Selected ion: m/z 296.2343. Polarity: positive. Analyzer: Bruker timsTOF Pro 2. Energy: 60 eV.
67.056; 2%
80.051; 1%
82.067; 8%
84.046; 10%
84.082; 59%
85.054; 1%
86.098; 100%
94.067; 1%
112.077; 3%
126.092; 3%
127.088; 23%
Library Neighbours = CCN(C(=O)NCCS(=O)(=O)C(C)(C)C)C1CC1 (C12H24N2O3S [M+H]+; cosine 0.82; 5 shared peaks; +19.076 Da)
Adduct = [M+H]+
Formula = C16H29N3O2
Fragments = 127.088 C6H11N2O+; 86.098 C5H12N+; 84.082 C5H10N+; 84.046 C4H6NO+; 82.067 C5H8N+
Diagnostic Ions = 84.082 = tetrahydropyridinium (piperidine type)
Name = 3-cyclopropyl-3-ethyl-1-[1-(3-methylbutanoyl)piperidin-4-yl]urea
Smiles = C1CN(C(=O)CC(C)C)CCC1NC(=O)N(CC)C1CC1
